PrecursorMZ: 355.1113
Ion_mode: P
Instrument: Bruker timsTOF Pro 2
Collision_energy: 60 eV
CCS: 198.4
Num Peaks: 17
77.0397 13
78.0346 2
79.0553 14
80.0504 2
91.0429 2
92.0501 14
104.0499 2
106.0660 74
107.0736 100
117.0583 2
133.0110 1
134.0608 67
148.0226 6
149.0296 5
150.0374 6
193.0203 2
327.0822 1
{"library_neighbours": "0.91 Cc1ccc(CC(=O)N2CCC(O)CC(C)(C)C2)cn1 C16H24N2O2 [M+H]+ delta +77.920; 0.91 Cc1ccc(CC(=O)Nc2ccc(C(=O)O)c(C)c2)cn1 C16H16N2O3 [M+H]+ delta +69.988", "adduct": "[M+H]+", "candidate_formulas": "C13H17F3N2O6 (+0.4 ppm), C19H18N2O3S (+0.6 ppm), C20H19O4P (+5.4 ppm), C15H24ClFO4S (-7.8 ppm); 108 CHNOPSFCl formulas within 10 ppm", "formula": "C19H18N2O3S", "fragments": "150.0374 C8H8NS+, 149.0296 C8H7NS+, 148.0226 C8H6NS+, 134.0608 C8H8NO+, 107.0736 C7H9N+, 106.0660 C7H8N+, 92.0501 C6H6N+, 77.0397 C6H5+", "diagnostic_ions": "77.0397 = phenyl", "groups": "ester, amide, benzene ring, pyridine, thiophene", "smiles": "CCOC(=O)c1cc2cc(NC(=O)Cc3ccc(C)nc3)ccc2s1"}
